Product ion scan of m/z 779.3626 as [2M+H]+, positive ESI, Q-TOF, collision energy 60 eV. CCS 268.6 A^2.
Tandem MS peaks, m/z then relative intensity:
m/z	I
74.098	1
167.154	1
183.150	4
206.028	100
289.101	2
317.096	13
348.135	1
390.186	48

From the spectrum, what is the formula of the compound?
C20H27N3O3S
What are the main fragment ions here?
206.028 C10H8NO2S+, 183.150 C10H19N2O+
What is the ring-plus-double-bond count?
9
Canonical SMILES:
CC(C)N(C)C(=O)C1CCN(C(=O)c2ccc3c(c2)NC(=O)CCS3)CC1
